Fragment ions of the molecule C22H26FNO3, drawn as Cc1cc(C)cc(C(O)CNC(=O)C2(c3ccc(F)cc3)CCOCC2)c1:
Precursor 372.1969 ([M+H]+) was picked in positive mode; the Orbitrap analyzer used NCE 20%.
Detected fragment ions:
{148.112, 13} [C10H14N+]
{179.087, 100} [C11H12FO+]
{354.186, 15} [C22H25FNO2+]
